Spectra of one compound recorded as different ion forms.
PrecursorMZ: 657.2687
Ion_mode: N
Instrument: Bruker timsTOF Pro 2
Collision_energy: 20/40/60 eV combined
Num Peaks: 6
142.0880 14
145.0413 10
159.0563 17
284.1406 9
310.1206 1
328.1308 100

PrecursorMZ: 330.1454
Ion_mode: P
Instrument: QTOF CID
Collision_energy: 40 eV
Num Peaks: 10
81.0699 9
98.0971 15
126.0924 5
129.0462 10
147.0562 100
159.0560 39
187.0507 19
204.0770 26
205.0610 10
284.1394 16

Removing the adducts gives 329.1380 from 657.2687 as [2M-H]-, 329.1381 from 330.1454 as [M+H]+.
Question: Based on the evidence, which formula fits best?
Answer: C17H19N3O4
Question: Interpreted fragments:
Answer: from the [M+H]+ precursor, 284.1394 C16H18N3O2+, 204.0770 C10H10N3O2+, 187.0507 C10H7N2O2+, 159.0560 C9H7N2O+, 147.0562 C8H7N2O+
Question: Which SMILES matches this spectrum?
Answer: n1(CC(=O)NC2(C(=O)O)CCCCC2)cnc2ccccc2c1=O
